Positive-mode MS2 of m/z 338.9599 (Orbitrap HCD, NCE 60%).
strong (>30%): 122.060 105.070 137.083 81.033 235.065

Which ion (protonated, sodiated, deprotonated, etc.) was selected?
[M+Na]+
Top-ranked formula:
C10H9IN2O2
Title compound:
ethyl 6-iodoimidazo[1,2-a]pyridine-2-carboxylate
What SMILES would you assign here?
CCOC(=O)c1cn2cc(I)ccc2n1
